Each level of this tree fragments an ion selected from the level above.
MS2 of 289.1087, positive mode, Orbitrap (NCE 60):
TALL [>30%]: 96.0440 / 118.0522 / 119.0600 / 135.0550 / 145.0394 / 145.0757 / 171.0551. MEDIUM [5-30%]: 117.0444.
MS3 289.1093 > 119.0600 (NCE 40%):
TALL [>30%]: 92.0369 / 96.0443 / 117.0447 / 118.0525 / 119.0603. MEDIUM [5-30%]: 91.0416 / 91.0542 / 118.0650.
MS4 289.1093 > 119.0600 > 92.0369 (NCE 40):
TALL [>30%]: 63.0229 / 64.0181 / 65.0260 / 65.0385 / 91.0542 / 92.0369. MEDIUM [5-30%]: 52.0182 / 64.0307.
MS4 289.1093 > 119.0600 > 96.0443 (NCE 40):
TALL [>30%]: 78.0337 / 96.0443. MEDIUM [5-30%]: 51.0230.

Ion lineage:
C17H13N4O+ -(C10H6N2O)-> C7H7N2+ -(C2H3)-> C5H4N2+
1. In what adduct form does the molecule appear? [M+H]+
2. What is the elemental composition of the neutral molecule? C17H12N4O
3. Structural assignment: c1c(NC(=O)c2ccc3nccn3c2)cnc2ccccc12
